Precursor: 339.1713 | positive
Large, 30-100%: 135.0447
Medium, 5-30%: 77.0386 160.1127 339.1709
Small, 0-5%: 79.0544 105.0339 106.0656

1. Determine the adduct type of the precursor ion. [M+H]+
2. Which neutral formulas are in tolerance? C20H22N2O3 (+2.9 ppm), C15H28F2N2S2 (-6.4 ppm), C17H23F5O (-8.5 ppm), C17H24ClFN4 (-9.8 ppm), C13H27N2O6P (+9.9 ppm); 45 CHNOPSFCl formulas within 10 ppm
3. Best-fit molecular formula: C20H22N2O3
4. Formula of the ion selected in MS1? C20H23N2O3+
5. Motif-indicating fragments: 135.0447 = methylenedioxybenzyl or methoxybenzoyl, 77.0386 = phenyl
6. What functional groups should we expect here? amide, aniline nitrogen, benzene ring
7. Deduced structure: O=C(CN(CC1CC1)c1ccccc1)NCc1ccc2c(c1)OCO2
8. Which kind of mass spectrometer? Bruker timsTOF Pro 2
9. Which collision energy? 20/40/60 eV combined
10. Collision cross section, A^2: 185.8
